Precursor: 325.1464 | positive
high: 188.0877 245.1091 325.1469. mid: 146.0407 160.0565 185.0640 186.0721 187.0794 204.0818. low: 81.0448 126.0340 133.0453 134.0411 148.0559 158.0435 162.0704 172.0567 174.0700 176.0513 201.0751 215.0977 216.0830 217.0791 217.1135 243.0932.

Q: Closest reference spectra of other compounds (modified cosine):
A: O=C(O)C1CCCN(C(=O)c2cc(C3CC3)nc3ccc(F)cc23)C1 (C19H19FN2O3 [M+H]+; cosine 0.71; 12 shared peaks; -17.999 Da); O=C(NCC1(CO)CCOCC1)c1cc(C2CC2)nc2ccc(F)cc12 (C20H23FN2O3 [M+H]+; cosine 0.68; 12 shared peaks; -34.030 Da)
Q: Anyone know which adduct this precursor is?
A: [M+H]+
Q: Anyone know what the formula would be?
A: C18H17FN4O
Q: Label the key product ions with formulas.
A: 245.1091 C14H14FN2O+; 188.0877 C12H11FN+; 187.0794 C12H10FN+
Q: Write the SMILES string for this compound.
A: CN(Cc1cn[nH]c1)C(=O)c1cc(C2CC2)nc2ccc(F)cc12
Q: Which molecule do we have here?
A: 2-cyclopropyl-6-fluoro-N-methyl-N-[(1H-pyrazol-4-yl)methyl]quinoline-4-carboxamide
Q: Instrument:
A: Bruker timsTOF Pro 2
Q: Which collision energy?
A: 20/40/60 eV combined
Q: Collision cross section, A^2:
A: 177.1
